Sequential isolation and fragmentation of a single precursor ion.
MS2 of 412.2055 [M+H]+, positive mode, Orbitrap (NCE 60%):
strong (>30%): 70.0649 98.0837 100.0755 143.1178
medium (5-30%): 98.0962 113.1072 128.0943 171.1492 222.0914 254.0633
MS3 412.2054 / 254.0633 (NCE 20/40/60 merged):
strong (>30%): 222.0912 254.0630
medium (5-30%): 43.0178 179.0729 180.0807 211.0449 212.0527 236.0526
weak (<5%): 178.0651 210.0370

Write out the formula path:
C23H30N3O2S+, minus C8H18N2O gives C15H12NOS+
FORMULA	C23H29N3O2S
CLASS	Organoheterocyclic compounds > Benzothiazines > Phenothiazines
SMILES	CC(=O)c1ccc2c(c1)N(CCCN1CCN(CCO)CC1)c1ccccc1S2
NAME	Acetophenazine
